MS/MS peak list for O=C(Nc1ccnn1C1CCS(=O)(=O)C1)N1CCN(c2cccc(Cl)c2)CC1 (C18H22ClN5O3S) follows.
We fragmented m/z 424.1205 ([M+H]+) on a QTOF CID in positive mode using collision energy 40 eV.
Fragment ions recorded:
low abundance [below 5%]	223.0641
less abundant [5-30%]	154.0425
abundant [above 30% of base peak]	110.0356 / 119.0168 / 197.0847 / 228.0444
